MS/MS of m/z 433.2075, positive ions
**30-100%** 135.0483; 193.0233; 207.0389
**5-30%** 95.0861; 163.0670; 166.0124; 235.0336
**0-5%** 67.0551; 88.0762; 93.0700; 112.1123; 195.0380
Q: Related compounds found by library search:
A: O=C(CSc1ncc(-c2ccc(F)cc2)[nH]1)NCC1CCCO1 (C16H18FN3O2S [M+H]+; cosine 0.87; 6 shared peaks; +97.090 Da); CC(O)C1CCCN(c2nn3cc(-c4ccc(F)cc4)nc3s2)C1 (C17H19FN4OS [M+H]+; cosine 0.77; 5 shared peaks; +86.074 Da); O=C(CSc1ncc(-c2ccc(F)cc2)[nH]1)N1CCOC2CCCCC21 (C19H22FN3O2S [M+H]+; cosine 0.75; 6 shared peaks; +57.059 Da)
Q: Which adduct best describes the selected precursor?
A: [M+H]+
Q: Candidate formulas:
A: C22H29FN4O2S (+1.6 ppm), C26H34Cl2O (+3.6 ppm), C19H27F3N4O4 (+4.1 ppm), C14H30F2N6O5S (+8.3 ppm); 149 CHNOPSFCl formulas within 10 ppm
Q: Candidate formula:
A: C22H29FN4O2S
Q: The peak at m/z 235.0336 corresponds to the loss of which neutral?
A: C11H22N2O
Q: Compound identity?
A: 2-{[5-(4-fluorophenyl)-1H-imidazol-2-yl]sulfanyl}-N-{[1-(morpholin-4-yl)cyclohexyl]methyl}acetamide
Q: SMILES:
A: O=C(CSc1ncc(-c2ccc(F)cc2)[nH]1)NCC1(N2CCOCC2)CCCCC1
Q: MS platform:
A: Bruker timsTOF Pro 2
Q: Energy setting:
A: 60 eV
Q: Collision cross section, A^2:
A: 197.7
